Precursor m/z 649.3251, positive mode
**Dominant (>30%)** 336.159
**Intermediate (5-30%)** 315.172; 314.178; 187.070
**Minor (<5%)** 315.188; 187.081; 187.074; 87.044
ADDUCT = [2M+Na]+
FORMULA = C19H23NO3
SMILES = Cc1ccc(C)c2c(C)c(C(=O)NC3(C4CCOC4)CC3)oc12
INSTRUMENT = Bruker timsTOF Pro 2
COLLISION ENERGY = stepped 20/40/60 eV
CCS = 246.6
